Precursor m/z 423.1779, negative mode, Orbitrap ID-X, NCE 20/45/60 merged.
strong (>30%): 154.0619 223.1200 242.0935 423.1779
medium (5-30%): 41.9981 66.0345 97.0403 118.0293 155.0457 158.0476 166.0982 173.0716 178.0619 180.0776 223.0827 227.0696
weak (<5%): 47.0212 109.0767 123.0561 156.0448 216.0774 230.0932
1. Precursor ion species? [M-H]-
2. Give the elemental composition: C21H24N6O4
3. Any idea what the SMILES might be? COc1ccccc1-c1cc(C(=O)N2CCN(c3cc(=O)n(C)c(=O)n3C)CC2)[nH]n1
